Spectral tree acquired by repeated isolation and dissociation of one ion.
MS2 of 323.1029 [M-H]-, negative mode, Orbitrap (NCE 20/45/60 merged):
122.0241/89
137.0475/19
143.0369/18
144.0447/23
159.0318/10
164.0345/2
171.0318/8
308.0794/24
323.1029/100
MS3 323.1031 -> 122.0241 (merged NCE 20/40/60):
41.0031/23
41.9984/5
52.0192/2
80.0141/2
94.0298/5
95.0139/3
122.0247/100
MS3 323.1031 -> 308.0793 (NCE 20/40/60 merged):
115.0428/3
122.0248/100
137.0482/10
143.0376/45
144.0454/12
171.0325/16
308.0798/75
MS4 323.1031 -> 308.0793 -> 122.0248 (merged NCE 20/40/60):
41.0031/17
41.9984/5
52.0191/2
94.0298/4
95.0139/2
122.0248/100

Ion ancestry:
C18H15N2O4- -(CH3)-> C17H12N2O4-
Based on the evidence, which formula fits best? C18H16N2O4. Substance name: N-(2,4-dimethoxyphenyl)-4-hydroxyquinoline-3-carboxamide. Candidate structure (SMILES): COc1ccc(NC(=O)c2c[nH]c3ccccc3c2=O)c(OC)c1.
